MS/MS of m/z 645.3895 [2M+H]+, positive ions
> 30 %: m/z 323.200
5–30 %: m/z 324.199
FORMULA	C18H22N6
INSTRUMENT	Bruker timsTOF Pro 2
COLLISION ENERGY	60 eV
CCS	265.9
